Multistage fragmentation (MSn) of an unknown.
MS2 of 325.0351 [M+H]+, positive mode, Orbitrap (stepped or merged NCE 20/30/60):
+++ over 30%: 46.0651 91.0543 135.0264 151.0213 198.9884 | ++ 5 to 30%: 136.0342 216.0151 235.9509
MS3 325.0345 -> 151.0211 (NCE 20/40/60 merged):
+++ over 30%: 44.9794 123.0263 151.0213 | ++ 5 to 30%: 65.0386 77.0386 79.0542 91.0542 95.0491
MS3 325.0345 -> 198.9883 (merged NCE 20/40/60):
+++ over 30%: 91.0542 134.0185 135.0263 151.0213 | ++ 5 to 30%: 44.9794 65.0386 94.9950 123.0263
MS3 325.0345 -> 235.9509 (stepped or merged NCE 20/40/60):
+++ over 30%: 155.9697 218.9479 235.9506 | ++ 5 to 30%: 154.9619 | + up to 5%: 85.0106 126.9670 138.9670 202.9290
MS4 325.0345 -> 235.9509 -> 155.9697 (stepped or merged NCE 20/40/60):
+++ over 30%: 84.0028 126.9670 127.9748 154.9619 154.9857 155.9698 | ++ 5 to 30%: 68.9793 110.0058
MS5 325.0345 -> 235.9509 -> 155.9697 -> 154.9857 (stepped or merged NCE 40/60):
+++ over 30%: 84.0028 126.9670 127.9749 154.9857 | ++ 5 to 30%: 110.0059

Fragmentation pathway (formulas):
C10H17N2O4S3+ -(C2H10N2O2S)-> C8H7O2S2+
C10H17N2O4S3+ -(C4H11NO)-> C6H6NO3S3+ -(H2NO2S)-> C6H4OS2+
Formula	C10H16N2O4S3
Class	2,3,5-trisubstituted thiophenes
Smiles	c12cc(S(N)(=O)=O)sc1S(=O)(=O)C(C)CC2NCC
Name	dorzolamide
